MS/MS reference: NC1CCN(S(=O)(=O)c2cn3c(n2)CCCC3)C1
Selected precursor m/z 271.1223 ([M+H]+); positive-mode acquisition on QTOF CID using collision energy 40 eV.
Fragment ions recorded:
{123.0923 100 C7H11N2+ / 122.0847 82 C7H10N2+ / 187.0546 34 C7H11N2O2S+ / 82.0657 22 / 185.0387 21 C7H9N2O2S+ / 137.0716 18 / 121.0766 13 C7H9N2+ / 190.1344 11 / 202.0661 8 C7H12N3O2S+ / 81.0451 7 C4H5N2+ / 214.0652 7 C8H12N3O2S+ / 271.1226 5 C11H19N4O2S+ / 169.0439 5 C7H9N2OS+ / 149.0389 3 C4H9N2O2S+ / 207.1617 3}
